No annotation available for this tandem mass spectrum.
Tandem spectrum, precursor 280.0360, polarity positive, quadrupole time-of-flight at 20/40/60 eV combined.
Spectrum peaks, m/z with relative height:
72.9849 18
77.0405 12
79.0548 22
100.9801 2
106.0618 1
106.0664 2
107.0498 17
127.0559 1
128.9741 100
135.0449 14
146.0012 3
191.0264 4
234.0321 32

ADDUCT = [M+H]+
FORMULA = C13H10ClNO4
SMILES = O=C(NC(C(=O)O)c1ccccc1)c1ccc(Cl)o1
